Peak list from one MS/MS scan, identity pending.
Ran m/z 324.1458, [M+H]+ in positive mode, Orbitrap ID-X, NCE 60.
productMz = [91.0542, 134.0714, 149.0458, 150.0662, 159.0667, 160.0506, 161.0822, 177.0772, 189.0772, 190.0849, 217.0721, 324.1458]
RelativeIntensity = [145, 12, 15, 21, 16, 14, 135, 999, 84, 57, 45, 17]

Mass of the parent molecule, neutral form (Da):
323.1382
Parent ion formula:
C17H18N5O2+
MS2 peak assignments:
217.0721 C10H9N4O2+; 190.0849 C9H10N4O+; 189.0772 C9H9N4O+; 177.0772 C8H9N4O+; 161.0822 C8H9N4+; 91.0542 C7H7+
What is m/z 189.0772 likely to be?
C9H9N4O+
How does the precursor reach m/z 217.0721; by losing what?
C7H9N
Which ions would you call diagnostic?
91.0542 = benzyl/tropylium
Elemental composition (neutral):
C17H17N5O2
What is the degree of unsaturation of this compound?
12
Contained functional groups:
amide; benzene ring; imidazole; pyrimidine
Best-matching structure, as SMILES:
O=C(Cn1cnc2nc3n(c2c1=O)CCC3)NCc1ccccc1
